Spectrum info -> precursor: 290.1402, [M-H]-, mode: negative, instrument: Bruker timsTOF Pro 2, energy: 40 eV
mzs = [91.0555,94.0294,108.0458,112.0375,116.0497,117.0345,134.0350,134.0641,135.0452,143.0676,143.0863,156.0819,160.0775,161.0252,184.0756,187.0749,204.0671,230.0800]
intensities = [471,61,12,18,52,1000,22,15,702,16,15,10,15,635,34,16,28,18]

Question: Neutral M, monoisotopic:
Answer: 291.1471
Question: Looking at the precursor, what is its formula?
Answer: C16H20NO4-
Question: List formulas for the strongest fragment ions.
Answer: 184.0756 C12H10NO-; 161.0252 C9H5O3-; 135.0452 C8H7O2-; 117.0345 C8H5O-; 116.0497 C8H6N-; 94.0294 C5H4NO-; 91.0555 C7H7-
Question: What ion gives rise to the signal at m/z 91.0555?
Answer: C7H7-
Question: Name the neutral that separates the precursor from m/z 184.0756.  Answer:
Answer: C4H10O3
Question: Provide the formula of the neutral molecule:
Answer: C16H21NO4
Question: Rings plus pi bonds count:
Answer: 7
Question: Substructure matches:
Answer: carboxylic acid; amide; benzene ring
Question: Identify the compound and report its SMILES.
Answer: CC(C)OC1(C)CC1NC(=O)Cc1cccc(C(=O)O)c1
Question: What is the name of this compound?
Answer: rac-3-({[(1R,2S)-2-methyl-2-(propan-2-yloxy)cyclopropyl]carbamoyl}methyl)benzoic acid
